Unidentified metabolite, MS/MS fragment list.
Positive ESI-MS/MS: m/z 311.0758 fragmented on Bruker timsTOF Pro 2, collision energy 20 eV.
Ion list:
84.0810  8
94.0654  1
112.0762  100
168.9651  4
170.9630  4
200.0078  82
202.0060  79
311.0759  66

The [M+H]+ assignment implies a neutral mass of 311.0758 - 1.0073 = 310.0685 Da.
Elemental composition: C14H19BrN2O, +1.4 ppm, RDBE 6.
Here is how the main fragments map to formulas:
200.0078 C8H11BrN+, loss of C6H9NO
168.9651 C7H6Br+, loss of C7H14N2O
112.0762 C6H10NO+, loss of C8H10BrN
84.0810 C5H10N+, loss of C9H10BrNO; tetrahydropyridinium (piperidine type)
Formula C14H19BrN2O - structure CN(Cc1ccccc1Br)C(=O)C1CCNCC1.
